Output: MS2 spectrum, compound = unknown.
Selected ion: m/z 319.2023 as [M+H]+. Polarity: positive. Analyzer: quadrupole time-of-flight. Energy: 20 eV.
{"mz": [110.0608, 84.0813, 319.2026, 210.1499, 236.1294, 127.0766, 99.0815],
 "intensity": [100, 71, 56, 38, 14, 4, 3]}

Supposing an [M+H]+ ion, M works out to 319.2023 - 1.0073 = 318.1950 Da.
Tolerance 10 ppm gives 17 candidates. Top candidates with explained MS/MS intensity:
C11H26N8OS 0.0 ppm, 100%
C18H26N2O3 +2.1 ppm, 100%
C12H27N6O2P +5.4 ppm, 100%
C11H23FN8O2 +7.0 ppm, 100%
Coverage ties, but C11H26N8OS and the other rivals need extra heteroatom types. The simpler C18H26N2O3 is right (+2.1 ppm; RDBE 7).
Fragment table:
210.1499 C12H20NO2+, loss of C6H7NO
127.0766 C7H11O2+, loss of C11H16N2O
110.0608 C6H8NO+, loss of C12H19NO2
84.0813 C5H10N+, loss of C13H17NO3; tetrahydropyridinium (piperidine type)
Proposed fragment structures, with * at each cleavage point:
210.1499 *C1CCN(C(=O)C2CCCOC2C)CC1
127.0766 *C(=O)C1CCCOC1C
110.0608 *Oc1ccncc1C
84.0813 *C1CCN(*)CC1
The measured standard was 3-methyl-4-{[1-(2-methyloxane-3-carbonyl)piperidin-4-yl]oxy}pyridine (C18H26N2O3), SMILES Cc1cnccc1OC1CCN(C(=O)C2CCCOC2C)CC1.
